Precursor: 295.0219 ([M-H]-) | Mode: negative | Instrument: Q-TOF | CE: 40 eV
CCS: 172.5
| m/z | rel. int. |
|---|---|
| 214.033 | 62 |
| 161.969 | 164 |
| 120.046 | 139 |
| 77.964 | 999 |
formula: C12H12N2O3S2
groups: amide; sulfonamide; benzene ring; thiophene
smiles: NS(=O)(=O)c1ccc(CNC(=O)c2ccccc2)s1
